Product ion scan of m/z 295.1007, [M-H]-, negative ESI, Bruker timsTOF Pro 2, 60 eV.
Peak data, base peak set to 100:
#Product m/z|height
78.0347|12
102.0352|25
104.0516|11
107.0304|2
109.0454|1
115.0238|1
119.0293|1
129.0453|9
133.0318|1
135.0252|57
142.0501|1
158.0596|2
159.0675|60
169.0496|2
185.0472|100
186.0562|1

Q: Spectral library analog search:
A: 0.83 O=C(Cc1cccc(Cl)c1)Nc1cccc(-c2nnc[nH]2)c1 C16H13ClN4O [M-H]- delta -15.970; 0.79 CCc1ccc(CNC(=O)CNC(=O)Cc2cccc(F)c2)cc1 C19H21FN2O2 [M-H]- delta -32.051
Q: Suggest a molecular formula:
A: C16H13FN4O
Q: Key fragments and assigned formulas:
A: 185.0472 C9H5N4O-; 159.0675 C8H7N4-; 135.0252 C8H4FO-; 129.0453 C8H5N2-; 102.0352 C7H4N-; 78.0347 C5H4N-
Q: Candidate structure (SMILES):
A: O=C(Cc1ccc(F)cc1)Nc1cc(-c2ccncc2)n[nH]1
